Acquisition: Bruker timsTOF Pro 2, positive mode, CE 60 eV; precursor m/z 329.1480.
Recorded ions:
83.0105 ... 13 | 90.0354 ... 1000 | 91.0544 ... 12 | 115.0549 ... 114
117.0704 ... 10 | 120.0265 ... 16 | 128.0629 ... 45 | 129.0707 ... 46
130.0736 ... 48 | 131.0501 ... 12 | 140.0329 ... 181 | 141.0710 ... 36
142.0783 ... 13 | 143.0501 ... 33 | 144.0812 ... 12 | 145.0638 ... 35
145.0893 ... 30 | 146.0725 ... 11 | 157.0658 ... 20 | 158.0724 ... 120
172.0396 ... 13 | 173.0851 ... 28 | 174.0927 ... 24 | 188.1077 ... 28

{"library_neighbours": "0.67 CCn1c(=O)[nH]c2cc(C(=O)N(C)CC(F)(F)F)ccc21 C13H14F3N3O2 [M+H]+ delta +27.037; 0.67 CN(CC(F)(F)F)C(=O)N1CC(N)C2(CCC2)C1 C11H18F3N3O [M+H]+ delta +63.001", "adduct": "[M+H]+", "formula": "C16H19F3N2O2", "smiles": "C(F)(F)(F)CN(C)C(=O)N1Cc2ccc(OC)cc2C2(CC2)C1"}
